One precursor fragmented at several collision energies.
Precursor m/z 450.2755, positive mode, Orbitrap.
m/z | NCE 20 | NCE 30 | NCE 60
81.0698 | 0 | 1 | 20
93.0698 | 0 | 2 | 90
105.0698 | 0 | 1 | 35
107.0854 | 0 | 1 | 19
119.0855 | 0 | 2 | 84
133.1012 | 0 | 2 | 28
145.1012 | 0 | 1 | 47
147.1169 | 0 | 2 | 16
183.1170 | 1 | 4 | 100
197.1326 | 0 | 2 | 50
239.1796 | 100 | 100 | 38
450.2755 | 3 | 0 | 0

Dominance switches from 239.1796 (C18H23+) to 183.1170 (C14H15+) across the collision energy range.
Question: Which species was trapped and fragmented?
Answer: [M+H]+
Question: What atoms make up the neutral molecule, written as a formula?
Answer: C27H35N3O3
Question: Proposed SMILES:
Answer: Cc1ccc(C23CC4CC(CC(C(=O)N5CCC6(CC5)NC(=O)N(C)C6=O)(C4)C2)C3)cc1C
